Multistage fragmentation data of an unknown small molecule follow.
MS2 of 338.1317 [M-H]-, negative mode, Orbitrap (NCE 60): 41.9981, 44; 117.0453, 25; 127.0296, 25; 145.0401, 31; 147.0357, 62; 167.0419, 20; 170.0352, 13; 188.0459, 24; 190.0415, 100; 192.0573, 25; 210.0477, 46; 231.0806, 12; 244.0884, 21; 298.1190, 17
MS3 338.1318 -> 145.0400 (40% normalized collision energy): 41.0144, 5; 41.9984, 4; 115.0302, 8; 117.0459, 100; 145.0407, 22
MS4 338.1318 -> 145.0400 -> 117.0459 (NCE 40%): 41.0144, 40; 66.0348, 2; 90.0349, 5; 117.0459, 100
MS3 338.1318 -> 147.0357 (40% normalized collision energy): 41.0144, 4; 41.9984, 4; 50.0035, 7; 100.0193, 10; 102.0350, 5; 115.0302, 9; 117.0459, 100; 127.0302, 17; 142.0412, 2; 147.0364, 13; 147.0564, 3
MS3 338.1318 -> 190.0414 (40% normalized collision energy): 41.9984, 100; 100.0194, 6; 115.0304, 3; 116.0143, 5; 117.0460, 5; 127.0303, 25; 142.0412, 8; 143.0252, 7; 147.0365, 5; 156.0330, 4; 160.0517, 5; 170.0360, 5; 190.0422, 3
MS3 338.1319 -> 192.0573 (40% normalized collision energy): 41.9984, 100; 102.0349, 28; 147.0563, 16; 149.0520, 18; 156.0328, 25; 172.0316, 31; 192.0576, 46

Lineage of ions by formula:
C16H18F2N3O3- -(C8H13F2NO2)-> C8H5N2O- -(CO)-> C7H5N2-
C16H18F2N3O3- -(C8H14FNO3)-> C8H4FN2-
C16H18F2N3O3- -(C7H11FO2)-> C9H7FN3O-
1. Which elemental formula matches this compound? C16H19F2N3O3
2. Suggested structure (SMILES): O=C(NC1(CCO)CCOCC1)c1cccc2[nH]c(C(F)F)nc12
